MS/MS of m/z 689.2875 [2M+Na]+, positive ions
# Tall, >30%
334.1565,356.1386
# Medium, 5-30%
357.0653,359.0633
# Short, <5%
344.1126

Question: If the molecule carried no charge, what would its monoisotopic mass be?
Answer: 333.1489
Question: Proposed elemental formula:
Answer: C17H20FN3O3
Question: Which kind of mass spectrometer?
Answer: Bruker timsTOF Pro 2
Question: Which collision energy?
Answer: 20 eV
Question: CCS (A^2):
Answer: 247.0
